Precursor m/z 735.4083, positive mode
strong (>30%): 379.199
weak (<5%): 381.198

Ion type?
[2M+Na]+
What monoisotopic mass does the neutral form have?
356.2100
Formula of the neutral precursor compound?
C21H28N2O3
Instrument:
Bruker timsTOF Pro 2
Collision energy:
60 eV
CCS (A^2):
273.4
